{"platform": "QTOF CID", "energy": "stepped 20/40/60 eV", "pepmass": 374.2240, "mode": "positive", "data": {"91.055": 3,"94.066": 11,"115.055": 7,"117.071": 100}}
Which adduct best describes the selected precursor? [M+H]+. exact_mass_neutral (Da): 373.2154. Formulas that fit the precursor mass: C12H31N5O8 (-1.4 ppm), C24H27N3O (+3.5 ppm), C14H33FN3O5P (+6.8 ppm), C11H32N7O5P (-9.5 ppm); 45 CHNOPSFCl formulas within 10 ppm. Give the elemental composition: C24H27N3O. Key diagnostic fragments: 91.055 = benzyl/tropylium. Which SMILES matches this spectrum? Cc1ccc(CN(C(=O)NCc2cccn2C)C2CCc3ccccc32)cc1.
